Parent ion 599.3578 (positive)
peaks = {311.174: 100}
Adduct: [2M+Na]+
Formula: C17H24N2O2
Instrument: Bruker timsTOF Pro 2
Collision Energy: stepped 20/40/60 eV
Ccs: 243.2
